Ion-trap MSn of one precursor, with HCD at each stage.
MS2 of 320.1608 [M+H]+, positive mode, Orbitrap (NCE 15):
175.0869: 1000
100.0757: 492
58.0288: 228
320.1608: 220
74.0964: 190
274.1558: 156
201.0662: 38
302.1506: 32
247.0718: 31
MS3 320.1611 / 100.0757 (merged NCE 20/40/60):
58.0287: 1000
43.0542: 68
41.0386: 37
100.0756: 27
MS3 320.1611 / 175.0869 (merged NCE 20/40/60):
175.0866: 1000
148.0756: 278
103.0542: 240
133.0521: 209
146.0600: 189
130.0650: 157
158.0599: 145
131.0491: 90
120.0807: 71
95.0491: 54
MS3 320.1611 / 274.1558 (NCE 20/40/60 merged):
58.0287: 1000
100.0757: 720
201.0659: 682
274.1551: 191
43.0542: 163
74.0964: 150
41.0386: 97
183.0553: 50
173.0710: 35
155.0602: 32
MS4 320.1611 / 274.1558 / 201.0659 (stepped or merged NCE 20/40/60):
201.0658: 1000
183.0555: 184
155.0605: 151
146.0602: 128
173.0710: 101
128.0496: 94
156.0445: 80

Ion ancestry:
C16H22N3O4+, minus C11H12N2O3 gives C5H10NO+
C16H22N3O4+, minus C6H11NO3 gives C10H11N2O+
C16H22N3O4+, minus CH2O2 gives C15H20N3O2+, minus C4H11N gives C11H9N2O2+
{"formula": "C16H21N3O4", "smiles": "CC(C)N(C)C(=O)NC(Cc1c[nH]c2ccc(O)cc12)C(=O)O"}
